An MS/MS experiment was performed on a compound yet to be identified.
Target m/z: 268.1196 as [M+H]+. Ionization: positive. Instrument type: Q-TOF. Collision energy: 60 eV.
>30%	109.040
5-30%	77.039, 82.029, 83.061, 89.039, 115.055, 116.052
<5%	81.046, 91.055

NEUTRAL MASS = 267.1120
PRECURSOR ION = C14H14N5O+
FRAGMENTS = 109.040 C5H5N2O+; 83.061 C4H7N2+; 77.039 C6H5+
DIAGNOSTIC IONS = 77.039 = phenyl
FORMULA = C14H13N5O
RDBE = 11
GROUPS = amide, benzene ring, pyrazole
SMILES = Cn1cc(C(=O)Nc2cc(-c3ccccc3)n[nH]2)cn1
